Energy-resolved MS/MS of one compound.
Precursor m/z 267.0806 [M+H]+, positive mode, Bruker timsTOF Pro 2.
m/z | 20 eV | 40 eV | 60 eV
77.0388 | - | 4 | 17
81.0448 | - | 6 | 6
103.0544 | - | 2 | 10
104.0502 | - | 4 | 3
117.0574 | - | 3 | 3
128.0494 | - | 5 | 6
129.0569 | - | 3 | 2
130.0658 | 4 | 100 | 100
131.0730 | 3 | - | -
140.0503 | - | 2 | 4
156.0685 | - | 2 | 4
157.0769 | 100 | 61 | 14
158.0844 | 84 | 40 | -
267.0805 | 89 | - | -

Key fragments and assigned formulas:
158.0844 C10H10N2+; 157.0769 C10H9N2+; 77.0388 C6H5+
What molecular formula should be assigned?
C12H14N2O3S
Proposed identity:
2-[(1-phenyl-1H-pyrazol-4-yl)methanesulfonyl]ethan-1-ol
Proposed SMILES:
O=S(=O)(CCO)Cc1cnn(-c2ccccc2)c1
